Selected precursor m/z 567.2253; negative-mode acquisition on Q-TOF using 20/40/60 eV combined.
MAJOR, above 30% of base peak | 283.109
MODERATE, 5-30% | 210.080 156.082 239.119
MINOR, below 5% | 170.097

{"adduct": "[2M-H]-", "precursor_ion": "C32H31N4O6-", "fragments": "283.109 C16H15N2O3-; 210.080 C13H10N2O-; 156.082 C11H10N-", "formula": "C16H16N2O3", "rdbe": "10", "smiles": "Cc1ccc2nc(C)c(C(=O)NC3(C(=O)O)CC3)cc2c1"}
